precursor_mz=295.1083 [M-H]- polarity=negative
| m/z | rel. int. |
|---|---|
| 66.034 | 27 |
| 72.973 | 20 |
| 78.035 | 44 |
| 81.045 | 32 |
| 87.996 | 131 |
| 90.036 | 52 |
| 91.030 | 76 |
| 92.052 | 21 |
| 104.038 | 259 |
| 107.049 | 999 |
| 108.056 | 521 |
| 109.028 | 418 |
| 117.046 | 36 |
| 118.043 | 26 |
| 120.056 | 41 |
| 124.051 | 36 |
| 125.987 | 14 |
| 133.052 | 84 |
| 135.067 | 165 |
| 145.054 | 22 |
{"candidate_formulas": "C12H17ClN6O (+1.1 ppm), C17H16N2O3 (-1.7 ppm), C11H22Cl2N4O (-5.0 ppm), C14H23ClF2S (-7.2 ppm), C13H12N8O (+7.3 ppm); 33 CHNOPSFCl formulas within 10 ppm", "formula": "C12H17ClN6O", "fragments": "135.067 C6H7N4-, 108.056 C5H6N3-, 104.038 C6H4N2-", "rdbe": "7", "smiles": "COC1CN(Cc2c(Cl)cnn2C)CC1c1c[nH]nn1", "name": "4-[(3S,4S)-1-[(4-chloro-1-methyl-1H-pyrazol-5-yl)methyl]-4-methoxypyrrolidin-3-yl]-1H-1,2,3-triazole", "instrument": "Bruker timsTOF Pro 2", "collision_energy": "60 eV", "ccs": "168.8"}
